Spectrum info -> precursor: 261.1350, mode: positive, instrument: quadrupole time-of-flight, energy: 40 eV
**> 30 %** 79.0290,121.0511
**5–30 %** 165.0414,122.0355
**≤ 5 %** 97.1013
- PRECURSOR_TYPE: [M+H]+
- Enter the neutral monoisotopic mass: 260.1273
- Precursor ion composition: C13H17N4O2+
- Which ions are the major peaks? 165.0414 C6H5N4O2+; 121.0511 C5H5N4+; 97.1013 C7H13+; 79.0290 C4H3N2+
- Write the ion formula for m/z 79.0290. C4H3N2+
- Fragment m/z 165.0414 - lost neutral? C7H12
- Best-fit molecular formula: C13H16N4O2
- What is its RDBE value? 8
- Detected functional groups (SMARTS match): pyrimidine
- Which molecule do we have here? 4-(cyclohexylmethyl)-3-(pyrimidin-2-yl)-4,5-dihydro-1,2,4-oxadiazol-5-one
- Canonical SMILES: O=c1onc(-c2ncccn2)n1CC1CCCCC1
